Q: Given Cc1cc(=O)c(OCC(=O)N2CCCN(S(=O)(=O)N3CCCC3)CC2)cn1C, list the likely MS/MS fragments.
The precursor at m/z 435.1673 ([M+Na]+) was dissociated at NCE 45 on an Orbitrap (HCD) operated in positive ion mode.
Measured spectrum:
202.0474|999;161.0447|796;174.0525|182;435.1672|70;162.0524|41;163.0842|40
